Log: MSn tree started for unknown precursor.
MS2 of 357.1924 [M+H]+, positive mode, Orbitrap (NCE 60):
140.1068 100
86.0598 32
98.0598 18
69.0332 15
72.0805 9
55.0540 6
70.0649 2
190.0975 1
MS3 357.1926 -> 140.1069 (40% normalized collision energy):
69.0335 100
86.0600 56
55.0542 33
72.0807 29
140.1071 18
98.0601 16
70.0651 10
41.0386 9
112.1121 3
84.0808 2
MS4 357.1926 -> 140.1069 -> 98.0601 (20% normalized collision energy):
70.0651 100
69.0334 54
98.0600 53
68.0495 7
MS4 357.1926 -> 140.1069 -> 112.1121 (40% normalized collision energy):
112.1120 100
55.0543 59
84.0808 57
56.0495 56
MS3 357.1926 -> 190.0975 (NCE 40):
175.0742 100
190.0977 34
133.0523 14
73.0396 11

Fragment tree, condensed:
C19H25N4O3+ -(C11H11N3O2)-> C8H14NO+ -(C3H6)-> C5H8NO+
C19H25N4O3+ -(C11H11N3O2)-> C8H14NO+ -(CO)-> C7H14N+
C19H25N4O3+ -(C9H13NO2)-> C10H12N3O+
Candidate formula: C19H24N4O3. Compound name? N-[3-(2-methoxyphenyl)-1H-pyrazol-5-yl]-3-methyl-2-(2-oxopyrrolidin-1-yl)butanamide. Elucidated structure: COc1ccccc1-c1cc(NC(=O)C(C(C)C)N2CCCC2=O)n[nH]1.
